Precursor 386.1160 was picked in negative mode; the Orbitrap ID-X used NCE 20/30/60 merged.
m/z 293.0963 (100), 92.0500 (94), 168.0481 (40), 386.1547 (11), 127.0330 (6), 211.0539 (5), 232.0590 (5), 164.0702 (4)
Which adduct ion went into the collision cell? [M+Cl]-. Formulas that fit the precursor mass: C16H22ClN5O2 (+1.1 ppm), C11H25ClF3N5S (-1.5 ppm), C15H22N5O3P (+1.6 ppm), C13H26Cl2F3N3 (+2.9 ppm), C12H20F3N7S (+3.7 ppm); 32 CHNOPSFCl formulas within 5 ppm. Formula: C16H22ClN5O2. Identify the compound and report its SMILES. c1c(Cl)cnn1CC1CC(O)C(NC(=O)Cc2cc(C)nn2C)C1.
